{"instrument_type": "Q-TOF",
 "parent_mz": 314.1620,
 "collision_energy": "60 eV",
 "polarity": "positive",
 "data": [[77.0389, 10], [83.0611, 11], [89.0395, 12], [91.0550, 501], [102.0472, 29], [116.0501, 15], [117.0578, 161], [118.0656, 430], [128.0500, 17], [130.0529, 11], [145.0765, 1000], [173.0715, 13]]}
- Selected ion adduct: [M+H]+
- MolecularFormula: C16H19N5O2
- Translate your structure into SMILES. c1ccc2c(c1)c(CC(=O)NC(C)(C)c1noc(C)n1)nn2C
